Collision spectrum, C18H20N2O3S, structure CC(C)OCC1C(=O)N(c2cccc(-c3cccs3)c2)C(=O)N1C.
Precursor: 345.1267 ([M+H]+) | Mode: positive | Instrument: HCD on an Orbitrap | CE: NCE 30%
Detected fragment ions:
#Product m/z,intensity,assignment
42.0339,14,C2H4N+
56.0495,16,C3H6N+
74.0600,57,C3H8NO+
84.0443,14,C4H6NO+
100.0393,100,C4H6NO2+
102.0551,3,C4H8NO2+
105.0335,3,
176.0531,12,C10H10NS+
186.0372,5,C11H8NS+
200.0529,27,C12H10NS+
202.0318,3,C11H8NOS+
228.0480,5,C13H10NOS+
257.0736,2,C14H13N2OS+
273.0693,60,C14H13N2O2S+
285.0692,10,C15H13N2O2S+
303.0800,67,C15H15N2O3S+
